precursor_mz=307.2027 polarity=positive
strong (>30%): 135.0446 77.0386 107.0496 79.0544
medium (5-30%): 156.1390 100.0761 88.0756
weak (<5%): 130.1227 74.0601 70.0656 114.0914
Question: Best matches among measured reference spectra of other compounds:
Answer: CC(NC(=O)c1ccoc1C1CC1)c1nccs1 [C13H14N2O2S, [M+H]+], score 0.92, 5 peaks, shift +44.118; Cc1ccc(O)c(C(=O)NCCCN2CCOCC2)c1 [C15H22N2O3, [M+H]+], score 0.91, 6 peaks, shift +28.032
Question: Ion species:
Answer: [M+H]+
Question: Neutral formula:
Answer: C17H26N2O3
Question: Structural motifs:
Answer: amide; phenol; tertiary amine; benzene ring; morpholine
Question: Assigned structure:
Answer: Cc1ccc(O)c(C(=O)NCC2CN(CC(C)C)CCO2)c1
Question: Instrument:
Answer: Bruker timsTOF Pro 2
Question: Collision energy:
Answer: 60 eV
Question: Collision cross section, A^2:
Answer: 181.2
